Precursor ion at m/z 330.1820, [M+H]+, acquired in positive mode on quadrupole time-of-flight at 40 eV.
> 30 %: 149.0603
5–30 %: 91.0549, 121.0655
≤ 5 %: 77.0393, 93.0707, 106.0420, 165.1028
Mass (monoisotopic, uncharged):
329.1739
What's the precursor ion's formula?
C18H24N3O3+
Peak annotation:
149.0603 C9H9O2+; 121.0655 C8H9O+; 91.0549 C7H7+; 77.0393 C6H5+
Fragment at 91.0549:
C7H7+
Loss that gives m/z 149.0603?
C9H15N3O
What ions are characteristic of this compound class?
77.0393 = phenyl
Identify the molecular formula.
C18H23N3O3
Rings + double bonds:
9
Key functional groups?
amide, methoxy, benzene ring
Compound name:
3-methoxy-4-methyl-N-[(1S,3R)-3-[(5-methyl-1,3,4-oxadiazol-2-yl)methyl]cyclopentyl]benzamide
Deduced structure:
COc1cc(C(=O)NC2CCC(Cc3nnc(C)o3)C2)ccc1C
